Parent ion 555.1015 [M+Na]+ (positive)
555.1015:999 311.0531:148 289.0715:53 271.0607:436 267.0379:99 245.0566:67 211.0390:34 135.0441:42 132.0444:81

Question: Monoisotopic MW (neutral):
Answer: 532.1118
Question: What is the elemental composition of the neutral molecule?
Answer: C27H20N2O10
Question: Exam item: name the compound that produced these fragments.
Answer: Dethiosecoemestrin
Question: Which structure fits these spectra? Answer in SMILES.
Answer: COc1ccc(C(=O)OC2C=COC=C3C=C4C(=O)N(C)C(=O)C(=O)N4C32)cc1Oc1cc(C=O)ccc1O
Question: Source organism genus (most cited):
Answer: Aspergillus
Question: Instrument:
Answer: Orbitrap ID-X
Question: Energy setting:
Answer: NCE 20/45/60 merged
